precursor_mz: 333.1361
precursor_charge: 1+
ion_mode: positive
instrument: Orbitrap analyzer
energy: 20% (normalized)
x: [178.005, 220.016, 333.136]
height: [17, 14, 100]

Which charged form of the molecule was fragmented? [M+H]+. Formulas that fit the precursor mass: C18H21ClN2O2 (-1.0 ppm), C11H21ClN8S (-3.1 ppm), C12H21F4N2O2P (+3.5 ppm); 29 CHNOPSFCl formulas within 5 ppm. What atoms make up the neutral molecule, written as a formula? C18H21ClN2O2. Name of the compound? 1-{[3-(2-chlorophenyl)-5-methyl-4-isoxazolyl]carbonyl}-2,6-dimethylpiperidine. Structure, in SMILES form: Cc1onc(-c2ccccc2Cl)c1C(=O)N1C(C)CCCC1C.
